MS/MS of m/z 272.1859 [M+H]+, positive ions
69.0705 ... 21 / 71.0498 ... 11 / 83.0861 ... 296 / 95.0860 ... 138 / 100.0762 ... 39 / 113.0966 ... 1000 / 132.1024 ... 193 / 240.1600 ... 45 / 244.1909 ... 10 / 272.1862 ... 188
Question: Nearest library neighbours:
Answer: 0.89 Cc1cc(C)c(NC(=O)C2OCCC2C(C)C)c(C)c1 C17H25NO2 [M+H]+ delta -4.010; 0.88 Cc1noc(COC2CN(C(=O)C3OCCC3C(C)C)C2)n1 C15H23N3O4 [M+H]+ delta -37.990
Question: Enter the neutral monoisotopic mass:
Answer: 271.1784
Question: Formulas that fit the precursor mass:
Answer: C14H25NO4 (+1.0 ppm), C15H26FNS (+6.0 ppm), C7H22FN7O3 (+6.7 ppm), C12H22FN5O (-8.2 ppm), C12H24F3NO2 (+10.0 ppm); 6 CHNOPSFCl formulas within 10 ppm
Question: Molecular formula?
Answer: C14H25NO4
Question: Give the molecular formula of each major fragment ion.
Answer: 132.1024 C6H14NO2+; 113.0966 C7H13O+; 83.0861 C6H11+
Question: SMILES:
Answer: C1COCC(COC)N1C(=O)C1OCCC1C(C)C
Question: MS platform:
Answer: Bruker timsTOF Pro 2
Question: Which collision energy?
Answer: 20/40/60 eV combined
Question: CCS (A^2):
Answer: 158.4
